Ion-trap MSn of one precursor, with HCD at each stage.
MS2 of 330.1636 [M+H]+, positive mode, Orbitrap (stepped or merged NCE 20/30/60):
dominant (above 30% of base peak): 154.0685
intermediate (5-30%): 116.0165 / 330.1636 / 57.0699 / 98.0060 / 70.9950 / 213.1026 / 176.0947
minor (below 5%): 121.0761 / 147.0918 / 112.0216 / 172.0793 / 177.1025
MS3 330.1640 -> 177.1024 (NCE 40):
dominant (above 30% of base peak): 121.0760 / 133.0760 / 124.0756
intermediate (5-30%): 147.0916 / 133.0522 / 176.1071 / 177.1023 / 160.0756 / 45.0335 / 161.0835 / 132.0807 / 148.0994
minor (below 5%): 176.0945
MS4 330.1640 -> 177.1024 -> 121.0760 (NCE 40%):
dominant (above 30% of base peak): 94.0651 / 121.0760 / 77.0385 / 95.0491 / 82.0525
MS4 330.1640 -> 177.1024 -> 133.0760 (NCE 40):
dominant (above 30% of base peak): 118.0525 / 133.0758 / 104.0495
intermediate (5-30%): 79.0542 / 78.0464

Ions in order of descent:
C18H24N3OS+ -(C8H11NS)-> C10H13N2O+ -(C3H4O)-> C7H9N2+
C18H24N3OS+ -(C8H11NS)-> C10H13N2O+ -(C2H4O)-> C8H9N2+
Formula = C18H23N3OS
Smiles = c1cc2c(cc1NCc1csc(C(C)(C)C)n1)CCCC(=O)N2
